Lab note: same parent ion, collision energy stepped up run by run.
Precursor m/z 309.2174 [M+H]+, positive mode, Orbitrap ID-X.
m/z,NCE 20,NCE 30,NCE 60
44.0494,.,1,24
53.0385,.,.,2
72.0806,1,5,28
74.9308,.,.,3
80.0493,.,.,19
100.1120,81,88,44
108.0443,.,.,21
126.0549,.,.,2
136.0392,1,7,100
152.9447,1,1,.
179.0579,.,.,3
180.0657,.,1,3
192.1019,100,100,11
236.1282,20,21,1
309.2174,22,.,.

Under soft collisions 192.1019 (C11H14NO2+) leads; under hard collisions 136.0392 (C7H6NO2+) leads.
Q: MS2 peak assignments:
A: 236.1282 C13H18NO3+, 192.1019 C11H14NO2+, 136.0392 C7H6NO2+, 108.0443 C6H6NO+, 100.1120 C6H14N+, 80.0493 C5H6N+, 72.0806 C4H10N+, 44.0494 C2H6N+
Q: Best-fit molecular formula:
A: C17H28N2O3
Q: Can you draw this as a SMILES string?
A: c1(N)ccc(C(=O)OCCN(CC)CC)cc1OCCCC
Q: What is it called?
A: Oxybuprocaine
